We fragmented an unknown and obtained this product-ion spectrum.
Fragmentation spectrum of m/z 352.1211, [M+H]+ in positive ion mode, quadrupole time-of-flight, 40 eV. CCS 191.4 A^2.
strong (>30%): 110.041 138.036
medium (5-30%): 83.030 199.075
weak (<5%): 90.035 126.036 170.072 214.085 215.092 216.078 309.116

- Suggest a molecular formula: C18H14FN5O2
- SMILES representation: Cc1cnc(F)cc1-c1nc(-c2cccc(-n3c(C)c[nH]c3=O)c2)no1
